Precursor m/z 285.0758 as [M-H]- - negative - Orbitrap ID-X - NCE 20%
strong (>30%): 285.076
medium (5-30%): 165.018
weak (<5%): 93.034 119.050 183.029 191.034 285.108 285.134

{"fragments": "191.034 C10H7O4-; 165.018 C8H5O4-; 119.050 C8H7O-", "formula": "C16H14O5", "rdbe": "10", "groups": "ketone; phenol; benzene ring", "smiles": "Cc1c(O)cc2c(c1O)C(=O)CC(c1ccc(O)cc1)O2", "name": "Poriol"}
